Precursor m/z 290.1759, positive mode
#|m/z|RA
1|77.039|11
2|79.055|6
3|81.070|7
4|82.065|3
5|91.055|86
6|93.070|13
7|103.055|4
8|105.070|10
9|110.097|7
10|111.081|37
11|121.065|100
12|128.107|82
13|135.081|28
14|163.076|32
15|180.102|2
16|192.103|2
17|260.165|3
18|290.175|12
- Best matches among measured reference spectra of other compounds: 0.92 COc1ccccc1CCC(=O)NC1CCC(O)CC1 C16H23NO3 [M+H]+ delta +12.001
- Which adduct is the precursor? [M+H]+
- Exact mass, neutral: 289.1678
- Neutral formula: C17H23NO3
- Formula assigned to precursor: C17H24NO3+
- Putative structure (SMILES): COc1ccccc1CCC(=O)NC1CC12CCOCC2
- Instrument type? Bruker timsTOF Pro 2
- CE: stepped 20/40/60 eV
- CCS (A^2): 163.1
